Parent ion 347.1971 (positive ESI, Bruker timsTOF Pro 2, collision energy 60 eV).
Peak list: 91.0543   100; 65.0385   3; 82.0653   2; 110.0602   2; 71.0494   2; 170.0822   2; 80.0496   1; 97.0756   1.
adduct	[M+H]+
formula	C19H26N2O4
smiles	C1(C(=O)NC2(C(=O)OC)CCCN(Cc3ccccc3)C2)CCCO1
